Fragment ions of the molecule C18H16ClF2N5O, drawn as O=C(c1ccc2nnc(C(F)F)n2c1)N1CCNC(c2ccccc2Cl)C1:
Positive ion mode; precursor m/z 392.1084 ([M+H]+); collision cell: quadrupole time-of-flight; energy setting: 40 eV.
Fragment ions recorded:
    Mz 375.084 Int 21 C18H14ClF2N4O+
    Mz 349.067 Int 2 C16H12ClF2N4O+
    Mz 239.075 Int 77
    Mz 219.069 Int 4
    Mz 196.032 Int 100
    Mz 154.043 Int 6
    Mz 119.025 Int 3
